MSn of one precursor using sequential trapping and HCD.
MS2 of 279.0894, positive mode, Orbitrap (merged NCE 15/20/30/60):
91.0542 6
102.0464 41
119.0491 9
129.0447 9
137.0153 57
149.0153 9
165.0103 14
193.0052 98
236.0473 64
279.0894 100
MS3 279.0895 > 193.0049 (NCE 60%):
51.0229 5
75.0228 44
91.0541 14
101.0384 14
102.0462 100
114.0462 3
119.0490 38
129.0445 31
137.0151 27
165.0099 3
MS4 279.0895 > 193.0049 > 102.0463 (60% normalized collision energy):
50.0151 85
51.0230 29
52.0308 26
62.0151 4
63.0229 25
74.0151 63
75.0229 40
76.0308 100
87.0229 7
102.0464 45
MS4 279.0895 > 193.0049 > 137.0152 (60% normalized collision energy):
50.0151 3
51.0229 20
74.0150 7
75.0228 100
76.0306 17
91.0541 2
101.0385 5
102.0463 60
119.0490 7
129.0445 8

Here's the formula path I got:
C14H16ClN2O2+ -(C4H10N2)-> C10H6ClO2+ -(C2ClO2)-> C8H6+
C14H16ClN2O2+ -(C4H10N2)-> C10H6ClO2+ -(C2O2)-> C8H6Cl+
What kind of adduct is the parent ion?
[M+H]+
Assigned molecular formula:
C14H15ClN2O2
Elucidated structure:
Cc1c(C(=O)N2CCNCC2)oc2c(Cl)cccc12
